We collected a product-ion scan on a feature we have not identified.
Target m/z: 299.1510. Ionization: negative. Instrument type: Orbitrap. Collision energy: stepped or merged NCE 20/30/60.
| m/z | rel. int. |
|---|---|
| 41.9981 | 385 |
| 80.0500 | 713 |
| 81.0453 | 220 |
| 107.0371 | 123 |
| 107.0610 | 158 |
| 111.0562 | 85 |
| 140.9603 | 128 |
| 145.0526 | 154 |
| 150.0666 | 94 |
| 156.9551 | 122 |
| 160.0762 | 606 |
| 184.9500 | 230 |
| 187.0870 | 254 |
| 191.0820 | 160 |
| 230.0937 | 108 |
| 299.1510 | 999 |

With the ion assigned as [M-H]-, the free molecule has mass 299.1510 + 1.0073 = 300.1583.
We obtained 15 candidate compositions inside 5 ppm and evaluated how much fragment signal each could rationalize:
C16H20N4O2 -1.2 ppm, 86%
C9H17FN10O +4.0 ppm, 79%
C13H21FN4O3 -5.0 ppm, 79%
Scoring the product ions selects C16H20N4O2 (mass error -1.2 ppm, RDBE 9).
Fragment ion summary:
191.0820 C10H11N2O2-, loss of C6H8N2
187.0870 C11H11N2O-, loss of C5H8N2O
160.0762 C10H10NO-, loss of C6H9N3O
150.0666 C7H8N3O-, loss of C9H11NO
111.0562 C5H7N2O-, loss of C11H12N2O
81.0453 C4H5N2-, loss of C12H14N2O2
80.0500 C5H6N-, loss of C11H13N3O2
41.9981 CNO-, loss of C15H19N3O; cyanate
Fragment-to-structure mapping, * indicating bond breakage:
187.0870 *C(=O)N1CCN(c2cccc(*)c2)CC1
111.0562 *C(=O)c1[nH]ncc1C
81.0453 *c1[nH]ncc1C
Structure: c1cc(OC)cc(N2CCN(C(=O)c3[nH]ncc3C)CC2)c1 (C16H20N4O2).
